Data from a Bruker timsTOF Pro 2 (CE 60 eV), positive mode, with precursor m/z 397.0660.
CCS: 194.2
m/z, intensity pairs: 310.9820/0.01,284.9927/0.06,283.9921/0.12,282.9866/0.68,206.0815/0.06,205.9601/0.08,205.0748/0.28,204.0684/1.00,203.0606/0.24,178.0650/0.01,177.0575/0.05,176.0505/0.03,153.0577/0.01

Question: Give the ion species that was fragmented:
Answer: [M+H]+
Question: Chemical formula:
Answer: C19H17BrN4O
Question: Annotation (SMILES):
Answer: NC1CCN(C(=O)c2cc(-c3cccnc3)nc3c(Br)cccc23)C1
Question: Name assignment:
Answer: (3S)-1-[8-bromo-2-(pyridin-3-yl)quinoline-4-carbonyl]pyrrolidin-3-amine
